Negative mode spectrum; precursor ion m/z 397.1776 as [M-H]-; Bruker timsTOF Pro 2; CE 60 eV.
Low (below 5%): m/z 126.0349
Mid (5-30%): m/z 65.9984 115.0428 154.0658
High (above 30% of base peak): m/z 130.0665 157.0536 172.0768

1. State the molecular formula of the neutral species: C22H26N2O5
2. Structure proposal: CCc1ccc(-c2cc(C(=O)N3CC4(CCOCC4)CC3CC(=O)O)no2)cc1
